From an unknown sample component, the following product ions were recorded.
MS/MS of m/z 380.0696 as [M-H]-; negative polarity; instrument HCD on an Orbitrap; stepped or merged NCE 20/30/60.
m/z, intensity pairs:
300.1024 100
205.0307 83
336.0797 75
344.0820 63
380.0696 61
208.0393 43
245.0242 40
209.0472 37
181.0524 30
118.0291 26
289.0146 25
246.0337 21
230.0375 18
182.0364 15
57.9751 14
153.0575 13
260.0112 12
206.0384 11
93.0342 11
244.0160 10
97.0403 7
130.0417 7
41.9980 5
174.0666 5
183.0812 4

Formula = C21H16ClNO4
Smiles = O=C(Nc1ccc(Cl)c(C(=O)O)c1)c1ccc(OCc2ccccc2)cc1
